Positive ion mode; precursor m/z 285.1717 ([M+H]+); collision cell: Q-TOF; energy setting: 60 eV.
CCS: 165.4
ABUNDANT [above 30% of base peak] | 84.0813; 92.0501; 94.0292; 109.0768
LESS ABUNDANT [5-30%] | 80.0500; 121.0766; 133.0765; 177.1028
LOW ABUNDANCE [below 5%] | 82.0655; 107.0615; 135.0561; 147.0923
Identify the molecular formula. C16H20N4O. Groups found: amide, aniline nitrogen, pyridine, pyrrolidine. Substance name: 6-methyl-N-{[1-(1H-pyrrole-2-carbonyl)pyrrolidin-2-yl]methyl}pyridin-2-amine. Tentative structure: Cc1cccc(NCC2CCCN2C(=O)c2ccc[nH]2)n1.
